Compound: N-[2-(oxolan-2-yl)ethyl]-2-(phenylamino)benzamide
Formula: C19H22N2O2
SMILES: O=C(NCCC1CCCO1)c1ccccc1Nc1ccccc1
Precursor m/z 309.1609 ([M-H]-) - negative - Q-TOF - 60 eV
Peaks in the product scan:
>30%: [166.0667 [C12H8N-] / 92.0511 [C6H6N-]]
5-30%: [168.0814 [C12H10N-] / 166.0730]
CCS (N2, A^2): 176.3
